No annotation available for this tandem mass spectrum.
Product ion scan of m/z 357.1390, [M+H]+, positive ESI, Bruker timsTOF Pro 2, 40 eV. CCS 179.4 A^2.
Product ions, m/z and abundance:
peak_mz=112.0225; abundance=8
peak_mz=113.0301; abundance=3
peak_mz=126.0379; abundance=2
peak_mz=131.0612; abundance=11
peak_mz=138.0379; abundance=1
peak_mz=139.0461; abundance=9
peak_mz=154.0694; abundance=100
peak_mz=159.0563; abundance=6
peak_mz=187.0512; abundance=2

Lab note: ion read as [M+H]+, so M = 357.1390 - 1.0073 = 356.1317 Da.
The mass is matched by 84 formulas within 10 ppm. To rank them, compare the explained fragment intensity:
C15H21FN4O3S -0.3 ppm, 100%
C16H25N2O3PS -1.8 ppm, 100%
C18H20N4O2S +2.9 ppm, 100%
C13H21ClN8S +5.3 ppm, 100%
C17H25ClN2O2S -2.3 ppm, 98%
Candidates C18H20N4O2S and C13H21ClN8S explain the spectrum equally; C18H20N4O2S is correct (+2.9 ppm, RDBE 11).
Fragment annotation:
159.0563 C9H7N2O+, loss of C9H14N2OS
154.0694 C8H12NS+, loss of C10H9N3O2
139.0461 C7H9NS+, loss of C11H12N3O2
131.0612 C8H7N2+, loss of C10H14N2O2S
The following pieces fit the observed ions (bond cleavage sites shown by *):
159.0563 *Cn1c(=O)cnc2ccccc21
154.0694 *C(C)(CC)c1nc(C)cs1
It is N-[2-(4-methyl-1,3-thiazol-2-yl)butan-2-yl]-2-(2-oxo-1,2-dihydroquinoxalin-1-yl)acetamide, C18H20N4O2S; SMILES string CCC(C)(NC(=O)Cn1c(=O)cnc2ccccc21)c1nc(C)cs1.
